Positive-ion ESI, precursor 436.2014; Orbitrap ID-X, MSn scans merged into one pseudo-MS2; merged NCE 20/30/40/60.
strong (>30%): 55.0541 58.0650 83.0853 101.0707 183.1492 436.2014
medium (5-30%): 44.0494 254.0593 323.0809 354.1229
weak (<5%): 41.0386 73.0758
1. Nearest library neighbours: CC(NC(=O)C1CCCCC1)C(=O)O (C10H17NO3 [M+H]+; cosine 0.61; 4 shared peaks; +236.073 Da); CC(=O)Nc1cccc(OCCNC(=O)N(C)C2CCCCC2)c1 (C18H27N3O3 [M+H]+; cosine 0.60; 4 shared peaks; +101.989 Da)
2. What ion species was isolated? [M+H]+
3. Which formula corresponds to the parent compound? C20H29N5O4S
4. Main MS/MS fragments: 183.1492 C10H19N2O+; 101.0707 C4H9N2O+; 55.0541 C4H7+
5. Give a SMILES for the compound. CN(CCNC(=O)c1nnc(-c2ccc(S(=O)(=O)N(C)C)cc2)o1)C1CCCCC1
6. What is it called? N-{2-[CYCLOHEXYL(METHYL)AMINO]ETHYL}-5-[4-(DIMETHYLSULFAMOYL)PHENYL]-1,3,4-OXADIAZOLE-2-CARBOXAMIDE
